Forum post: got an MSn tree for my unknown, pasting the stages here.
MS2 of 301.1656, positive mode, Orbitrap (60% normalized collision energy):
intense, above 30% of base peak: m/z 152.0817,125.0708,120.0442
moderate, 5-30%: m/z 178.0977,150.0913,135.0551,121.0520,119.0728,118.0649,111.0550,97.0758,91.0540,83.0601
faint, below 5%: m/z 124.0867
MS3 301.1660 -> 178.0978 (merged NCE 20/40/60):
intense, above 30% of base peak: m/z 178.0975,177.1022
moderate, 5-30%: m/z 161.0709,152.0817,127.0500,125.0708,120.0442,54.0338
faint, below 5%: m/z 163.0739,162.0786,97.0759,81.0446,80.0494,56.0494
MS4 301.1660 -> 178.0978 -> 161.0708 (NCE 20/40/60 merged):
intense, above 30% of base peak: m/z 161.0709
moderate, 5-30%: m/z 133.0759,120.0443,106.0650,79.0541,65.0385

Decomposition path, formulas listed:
C16H21N4O2+ -(C7H9NO)-> C9H12N3O+ -(H3N)-> C9H9N2O+
1. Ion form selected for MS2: [M+H]+
2. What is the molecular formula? C16H20N4O2
3. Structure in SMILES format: COc1ccccc1N1CCN(c2nccn(C)c2=O)CC1
